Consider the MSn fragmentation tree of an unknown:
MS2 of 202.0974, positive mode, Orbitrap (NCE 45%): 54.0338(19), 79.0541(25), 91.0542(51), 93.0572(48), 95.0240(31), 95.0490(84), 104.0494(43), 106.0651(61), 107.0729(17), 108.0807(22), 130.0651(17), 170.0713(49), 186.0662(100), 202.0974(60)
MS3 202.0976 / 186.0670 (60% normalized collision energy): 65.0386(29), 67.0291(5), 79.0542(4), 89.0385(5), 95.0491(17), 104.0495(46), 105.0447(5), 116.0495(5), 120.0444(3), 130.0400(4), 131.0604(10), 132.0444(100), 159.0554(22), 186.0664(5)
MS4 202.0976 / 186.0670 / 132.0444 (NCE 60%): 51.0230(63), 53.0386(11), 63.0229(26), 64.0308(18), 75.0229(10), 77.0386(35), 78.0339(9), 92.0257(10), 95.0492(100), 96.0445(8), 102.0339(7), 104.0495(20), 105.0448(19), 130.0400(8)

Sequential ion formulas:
C11H12N3O+, minus CH4 gives C10H8N3O+, minus C2H2N2 gives C8H6NO+
ADDUCT: [M]+
FORMULA: C11H12N3O+
CLASS: Organoheterocyclic compounds > Diazines > Pyridazines and derivatives
NAME: amezinium
SMILES: c1(-[n+]2ncc(N)cc2OC)ccccc1
